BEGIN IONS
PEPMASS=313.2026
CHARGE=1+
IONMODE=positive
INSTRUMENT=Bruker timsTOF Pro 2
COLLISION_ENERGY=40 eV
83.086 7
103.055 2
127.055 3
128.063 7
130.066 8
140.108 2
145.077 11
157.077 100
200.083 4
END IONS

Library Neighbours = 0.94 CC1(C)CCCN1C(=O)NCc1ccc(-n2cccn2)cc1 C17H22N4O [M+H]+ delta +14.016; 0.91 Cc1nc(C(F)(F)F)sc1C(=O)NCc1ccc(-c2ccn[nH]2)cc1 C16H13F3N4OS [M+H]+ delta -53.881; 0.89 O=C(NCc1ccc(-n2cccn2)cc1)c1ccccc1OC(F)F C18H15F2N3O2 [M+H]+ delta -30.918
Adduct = [M+H]+
Neutral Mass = 312.1950
Formula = C18H24N4O
Fragments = 200.083 C11H10N3O+, 157.077 C10H9N2+, 145.077 C9H9N2+, 83.086 C6H11+
Groups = urea; benzene ring; pyrazole
Name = 3-cyclohexyl-3-methyl-1-{[4-(1H-pyrazol-1-yl)phenyl]methyl}urea
Smiles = CN(C(=O)NCc1ccc(-n2cccn2)cc1)C1CCCCC1
